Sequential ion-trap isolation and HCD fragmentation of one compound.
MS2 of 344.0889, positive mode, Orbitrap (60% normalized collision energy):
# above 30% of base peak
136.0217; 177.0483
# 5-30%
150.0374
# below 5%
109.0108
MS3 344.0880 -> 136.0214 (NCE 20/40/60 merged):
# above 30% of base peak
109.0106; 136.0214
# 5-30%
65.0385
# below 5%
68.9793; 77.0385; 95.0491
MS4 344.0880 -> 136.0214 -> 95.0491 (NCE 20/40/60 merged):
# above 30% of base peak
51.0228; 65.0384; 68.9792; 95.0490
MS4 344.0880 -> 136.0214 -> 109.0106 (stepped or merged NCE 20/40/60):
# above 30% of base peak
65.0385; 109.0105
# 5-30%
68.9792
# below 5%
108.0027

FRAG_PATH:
C17H18N3OS2+ -(C10H12N2OS)-> C7H6NS+ -(CHN)-> C6H5S+
ADDUCT	[M+H]+
FORMULA	C17H17N3OS2
SMILES	CSc1ccccc1NC(=O)CN(C)c1nc2ccccc2s1
